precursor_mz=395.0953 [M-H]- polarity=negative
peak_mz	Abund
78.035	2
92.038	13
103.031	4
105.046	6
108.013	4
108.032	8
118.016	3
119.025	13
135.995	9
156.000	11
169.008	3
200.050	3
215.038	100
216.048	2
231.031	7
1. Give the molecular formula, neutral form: C17H21ClN4O3S
2. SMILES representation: CCN(Cc1cccc(Cl)c1)C(=O)Nc1ccc(S(=O)(=O)N(C)C)cn1
3. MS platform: Bruker timsTOF Pro 2
4. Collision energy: 60 eV
5. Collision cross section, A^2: 199.8
